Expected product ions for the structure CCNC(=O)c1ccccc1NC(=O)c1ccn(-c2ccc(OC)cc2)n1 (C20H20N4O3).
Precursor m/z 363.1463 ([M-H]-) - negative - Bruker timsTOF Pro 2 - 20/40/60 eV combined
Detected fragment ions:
107.037 14
131.037 5
145.040 3 C8H5N2O-
157.041 4 C9H5N2O-
158.048 74 C9H6N2O-
161.036 3 C8H5N2O2-
173.072 4 C10H9N2O-
189.067 5 C10H9N2O2-
345.137 4 C20H17N4O2-
363.146 100 C20H19N4O3-
Collision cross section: 267.1
